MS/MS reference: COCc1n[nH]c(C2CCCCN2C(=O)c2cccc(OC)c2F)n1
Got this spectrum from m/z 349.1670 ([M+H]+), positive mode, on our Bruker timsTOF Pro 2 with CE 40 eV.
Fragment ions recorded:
intense [30-100%]:
153.035 [C8H6FO2+]
moderate [5-30%]:
125.041 [C7H6FO+], 148.088
faint [0-5%]:
84.082 [C5H10N+], 95.030 [C6H4F+], 110.017, 300.115 [C16H15FN3O2+]
